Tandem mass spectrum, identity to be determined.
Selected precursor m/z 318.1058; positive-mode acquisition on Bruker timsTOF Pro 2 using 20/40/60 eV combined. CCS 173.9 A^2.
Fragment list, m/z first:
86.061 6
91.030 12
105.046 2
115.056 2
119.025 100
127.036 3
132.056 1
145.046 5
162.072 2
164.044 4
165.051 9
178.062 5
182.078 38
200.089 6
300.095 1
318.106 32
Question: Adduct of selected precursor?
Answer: [M+H]+
Question: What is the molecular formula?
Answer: C16H13F2N3O2
Question: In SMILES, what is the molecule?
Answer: N#Cc1cc(C(=O)N2CC(O)CC2c2cc(F)ccc2F)c[nH]1
